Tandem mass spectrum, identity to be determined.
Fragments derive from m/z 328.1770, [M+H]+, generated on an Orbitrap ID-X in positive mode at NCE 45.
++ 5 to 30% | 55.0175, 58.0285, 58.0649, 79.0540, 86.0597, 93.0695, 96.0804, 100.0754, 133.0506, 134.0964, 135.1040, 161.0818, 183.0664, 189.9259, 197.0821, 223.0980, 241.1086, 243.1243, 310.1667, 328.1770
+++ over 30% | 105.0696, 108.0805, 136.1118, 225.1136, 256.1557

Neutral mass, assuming [M+H]+: 328.1770 - 1.0073 = 327.1697 Da.
A 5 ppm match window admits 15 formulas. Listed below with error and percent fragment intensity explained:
C17H21N5O2 +0.6 ppm, 98%
C14H22FN5O3 -2.9 ppm, 70%
C15H26N3O3P -4.4 ppm, 83%
Second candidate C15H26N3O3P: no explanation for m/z 197.0821. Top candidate C17H21N5O2: C11H9N4+.
Selected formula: C17H21N5O2 (error +0.6 ppm, RDBE 10).
Observed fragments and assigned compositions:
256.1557 C14H18N5+, loss of C3H4O2
225.1136 C13H13N4+, loss of C4H9NO2
197.0821 C11H9N4+, loss of C6H13NO2
183.0664 C10H7N4+, loss of C7H15NO2
136.1118 C9H14N+, loss of C8H8N4O2
133.0506 C6H5N4+, loss of C11H17NO2
108.0805 C7H10N+, loss of C10H12N4O2
105.0696 C8H9+, loss of C9H13N5O2
58.0649 C3H8N+, loss of C14H14N4O2
Suggested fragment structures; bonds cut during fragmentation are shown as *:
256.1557 *N(C)CC1(*)CC2CCC(C1)N2c1nccnc1C#N
225.1136 *CC1(*)CC2CCC(C1)N2c1nccnc1C#N
197.0821 *CC1CCC(C*)N1c1nccnc1C#N
Identified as c1(C#N)nccnc1N1C2CCC1CC1(C2)CN(C)C(=O)C(C)O1 (molecular formula C17H21N5O2).
